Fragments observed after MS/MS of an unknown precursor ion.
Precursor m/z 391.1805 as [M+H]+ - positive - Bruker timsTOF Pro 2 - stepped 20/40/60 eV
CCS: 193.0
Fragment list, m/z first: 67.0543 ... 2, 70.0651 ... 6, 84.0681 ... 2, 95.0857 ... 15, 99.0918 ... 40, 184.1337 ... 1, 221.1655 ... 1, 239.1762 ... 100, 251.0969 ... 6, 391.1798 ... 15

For [M+H]+ the neutral molecule weighs 391.1805 - 1.0073 = 390.1732.
formula_candidates=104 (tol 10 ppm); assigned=C19H26N4O3S; error=+1.7 ppm; rdbe=9
Sub-formulas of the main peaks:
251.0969 C11H15N4OS+, loss of C8H12O2
239.1762 C13H23N2O2+, loss of C6H4N2OS
99.0918 C5H11N2+, loss of C14H16N2O3S
95.0857 C7H11+, loss of C12H16N4O3S
70.0651 C4H8N+, loss of C15H19N3O3S
Formula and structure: C19H26N4O3S; O=C(C(O)C1CCCCC1)N1CCN(Cc2nc(-c3cccs3)no2)CC1
